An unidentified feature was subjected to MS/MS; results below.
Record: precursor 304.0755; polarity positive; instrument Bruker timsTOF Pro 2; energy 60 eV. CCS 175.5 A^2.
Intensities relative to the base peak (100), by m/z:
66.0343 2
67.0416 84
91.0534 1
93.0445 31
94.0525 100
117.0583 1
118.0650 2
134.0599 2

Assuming [M+H]+, subtracting the adduct gives 304.0755 - 1.0073 = 303.0682 Da for the neutral.
Of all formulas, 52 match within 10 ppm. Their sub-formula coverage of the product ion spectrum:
C12H7F2N7O +0.7 ppm, 100%
C14H13N3O3S +1.5 ppm, 100%
C14H11ClFN5 -1.6 ppm, 100%
C15H6FN7 +4.5 ppm, 100%
C10H13N3O8 -6.7 ppm, 100%
No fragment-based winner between C14H13N3O3S and C15H6FN7; C14H13N3O3S is assigned (+1.5 ppm, RDBE 10).
With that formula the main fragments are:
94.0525 C5H6N2+, loss of C9H8NO3S
93.0445 C5H5N2+, loss of C9H9NO3S
Putative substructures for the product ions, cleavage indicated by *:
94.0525 *Nc1cccnc1
93.0445 *Nc1cccnc1
Identified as 2-oxo-N-(pyridin-3-yl)-1,2,3,4-tetrahydroquinoline-6-sulfonamide (C14H13N3O3S); SMILES: O=C1CCc2cc(S(=O)(=O)Nc3cccnc3)ccc2N1
